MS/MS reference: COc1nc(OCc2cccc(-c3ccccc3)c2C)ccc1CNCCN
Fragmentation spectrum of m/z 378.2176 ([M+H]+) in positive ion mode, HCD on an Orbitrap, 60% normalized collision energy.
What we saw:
mz:166.078 ab:100
mz:181.102 ab:51
mz:165.070 ab:22
mz:179.086 ab:8
mz:153.070 ab:7
mz:141.070 ab:3
